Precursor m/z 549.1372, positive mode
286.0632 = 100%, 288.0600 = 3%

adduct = [2M+Na]+
formula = C12H13N3O2S
precursor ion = C24H26N6NaO4S2+
instrument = Bruker timsTOF Pro 2
collision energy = stepped 20/40/60 eV
ccs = 224.8
